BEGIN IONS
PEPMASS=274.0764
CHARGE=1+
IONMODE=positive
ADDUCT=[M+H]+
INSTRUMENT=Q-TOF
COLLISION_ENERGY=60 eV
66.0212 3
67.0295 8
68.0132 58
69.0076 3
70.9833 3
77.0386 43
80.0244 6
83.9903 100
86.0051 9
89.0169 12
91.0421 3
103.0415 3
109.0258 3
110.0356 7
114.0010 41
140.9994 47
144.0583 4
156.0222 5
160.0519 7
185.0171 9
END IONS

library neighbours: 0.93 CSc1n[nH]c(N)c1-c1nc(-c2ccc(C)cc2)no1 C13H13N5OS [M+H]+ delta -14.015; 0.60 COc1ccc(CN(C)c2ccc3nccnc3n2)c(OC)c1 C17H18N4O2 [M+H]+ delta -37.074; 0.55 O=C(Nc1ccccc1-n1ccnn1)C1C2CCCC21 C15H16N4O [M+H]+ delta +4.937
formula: C12H11N5OS
fragments: 80.0244 C3H2N3+, 77.0386 C6H5+, 67.0295 C3H3N2+, 66.0212 C3H2N2+
smiles: CSc1n[nH]c(N)c1-c1nc(-c2ccccc2)no1
name: 3-(methylsulfanyl)-4-(3-phenyl-1,2,4-oxadiazol-5-yl)-1H-pyrazol-5-amine
